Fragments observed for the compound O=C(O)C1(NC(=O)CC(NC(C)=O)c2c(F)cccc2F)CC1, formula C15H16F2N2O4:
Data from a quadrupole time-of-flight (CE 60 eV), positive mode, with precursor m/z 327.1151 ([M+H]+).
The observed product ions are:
Abundant (over 30%)	139.036 [C8H5F2+]	142.046 [C7H6F2N+]
Less abundant (5 to 30%)	99.023	115.035 [C6H5F2+]	119.029 [C8H4F+]	167.031 [C9H5F2O+]
Low abundance (up to 5%)	82.029	95.029 [C6H4F+]	122.040 [C7H5FN+]	147.036
